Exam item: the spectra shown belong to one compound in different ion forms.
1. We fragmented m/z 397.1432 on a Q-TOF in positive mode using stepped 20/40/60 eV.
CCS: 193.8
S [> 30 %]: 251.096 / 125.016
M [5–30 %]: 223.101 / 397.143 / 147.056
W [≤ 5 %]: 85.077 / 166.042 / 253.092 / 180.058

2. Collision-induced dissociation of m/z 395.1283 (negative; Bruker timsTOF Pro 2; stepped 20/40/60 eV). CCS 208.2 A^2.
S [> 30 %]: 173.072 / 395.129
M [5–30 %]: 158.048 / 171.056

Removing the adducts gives 396.1359 from 397.1432 as [M+H]+, 396.1356 from 395.1283 as [M-H]-.
Anyone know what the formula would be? C21H21ClN4O2. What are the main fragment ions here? from the [M+H]+ precursor, 251.096 C13H16ClN2O+; 223.101 C12H16ClN2+; 147.056 C8H7N2O+; 125.016 C7H6Cl+; 85.077 C4H9N2+. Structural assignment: CC(c1nc2ccccc2c(=O)[nH]1)N1CCN(Cc2ccc(Cl)cc2)C(=O)C1.
